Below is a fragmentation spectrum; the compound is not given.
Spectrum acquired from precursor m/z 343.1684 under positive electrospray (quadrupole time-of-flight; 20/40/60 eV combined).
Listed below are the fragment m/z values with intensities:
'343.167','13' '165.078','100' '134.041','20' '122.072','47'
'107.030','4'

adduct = [M+H]+
formula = C17H19FN6O
smiles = CCN(Cc1ccc(C#N)cc1F)C(=O)NCc1nnc2n1CCC2
